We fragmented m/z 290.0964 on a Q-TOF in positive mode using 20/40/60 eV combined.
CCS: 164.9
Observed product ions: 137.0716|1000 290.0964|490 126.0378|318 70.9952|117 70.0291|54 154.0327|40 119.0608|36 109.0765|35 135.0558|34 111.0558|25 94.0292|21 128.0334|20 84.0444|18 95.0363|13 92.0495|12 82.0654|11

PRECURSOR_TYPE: [M+H]+
Formula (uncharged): C14H15N3O2S
Which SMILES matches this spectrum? CCc1nc(CC(=O)N2CCOc3ccncc32)cs1
